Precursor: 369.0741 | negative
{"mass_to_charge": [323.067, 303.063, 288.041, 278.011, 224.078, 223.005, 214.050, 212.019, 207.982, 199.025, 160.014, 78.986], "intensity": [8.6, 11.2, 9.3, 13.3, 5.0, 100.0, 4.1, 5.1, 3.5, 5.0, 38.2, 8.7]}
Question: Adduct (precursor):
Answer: [M+HCOO]-
Question: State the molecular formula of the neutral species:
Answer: C12H15F3N2O3S
Question: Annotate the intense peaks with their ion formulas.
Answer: 303.063 C12H13F2N2O3S-; 278.011 C10H7F3NO3S-; 223.005 C8H6F3O2S-
Question: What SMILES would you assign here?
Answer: CN(C)C(=O)NCc1cc(C(F)(F)F)cc(S(C)(=O)=O)c1
Question: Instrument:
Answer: Bruker timsTOF Pro 2
Question: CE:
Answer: 40 eV
Question: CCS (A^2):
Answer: 176.8
